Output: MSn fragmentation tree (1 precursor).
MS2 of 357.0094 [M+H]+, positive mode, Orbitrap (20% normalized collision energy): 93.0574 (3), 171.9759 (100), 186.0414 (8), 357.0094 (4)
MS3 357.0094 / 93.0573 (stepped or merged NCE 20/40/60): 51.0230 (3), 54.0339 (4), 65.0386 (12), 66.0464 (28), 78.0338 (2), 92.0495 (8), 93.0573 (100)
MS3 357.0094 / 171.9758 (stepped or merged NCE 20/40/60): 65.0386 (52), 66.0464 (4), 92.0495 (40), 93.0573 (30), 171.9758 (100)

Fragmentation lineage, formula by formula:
C14H10BrN6O+, minus C8H3BrN5O gives C6H7N+
C14H10BrN6O+, minus C8H3N5O gives C6H7BrN+
1. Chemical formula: C14H9BrN6O
2. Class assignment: Benzenoids > Benzene and substituted derivatives > N-phenylureas
3. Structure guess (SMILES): N#Cc1ccc(NC(=O)Nc2ccccc2Br)c2n[nH]nc12
